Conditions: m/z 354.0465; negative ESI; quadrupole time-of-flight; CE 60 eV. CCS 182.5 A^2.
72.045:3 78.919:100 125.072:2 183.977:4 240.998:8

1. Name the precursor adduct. [M-H]-
2. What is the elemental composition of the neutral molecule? C14H18BrN3O3
3. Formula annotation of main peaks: 240.998 C9H10BrN2O-; 183.977 C7H7BrN-; 78.919 Br-
4. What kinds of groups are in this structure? amide; benzene ring; aryl bromide
5. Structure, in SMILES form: CCC(=O)NCC(=O)NCC(=O)Nc1ccc(Br)c(C)c1
